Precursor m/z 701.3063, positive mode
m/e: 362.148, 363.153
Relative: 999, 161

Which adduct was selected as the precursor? [2M+Na]+
Suggest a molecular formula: C19H21N3O3
MS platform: Bruker timsTOF Pro 2
Collision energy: 20 eV
Collision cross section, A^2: 254.3
